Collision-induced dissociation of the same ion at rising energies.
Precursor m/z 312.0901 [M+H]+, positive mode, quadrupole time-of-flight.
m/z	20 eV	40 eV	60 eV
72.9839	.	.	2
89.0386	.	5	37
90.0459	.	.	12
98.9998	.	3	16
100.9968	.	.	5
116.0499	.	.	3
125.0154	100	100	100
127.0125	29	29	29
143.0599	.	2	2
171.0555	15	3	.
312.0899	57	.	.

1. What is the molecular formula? C17H14ClN3O
2. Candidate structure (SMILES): O=C(NCc1ccc(Cl)cc1)c1cccc(-n2cccn2)c1
3. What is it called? N-[(4-chlorophenyl)methyl]-3-(1H-pyrazol-1-yl)benzamide
